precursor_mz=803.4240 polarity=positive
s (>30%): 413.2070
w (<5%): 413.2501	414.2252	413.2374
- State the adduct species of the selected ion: [2M+Na]+
- Assigned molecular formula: C22H26N6O
- Peak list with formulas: 413.2070 C22H26N6NaO+
- Which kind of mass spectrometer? Bruker timsTOF Pro 2
- Energy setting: stepped 20/40/60 eV
- Collision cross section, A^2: 282.8
